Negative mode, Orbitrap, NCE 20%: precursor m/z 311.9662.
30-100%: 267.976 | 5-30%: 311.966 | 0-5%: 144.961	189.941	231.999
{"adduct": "[M-H]-", "formula": "C13H9Cl2NO2S", "smiles": "O=C(O)c1cccnc1SCc1ccc(Cl)cc1Cl"}
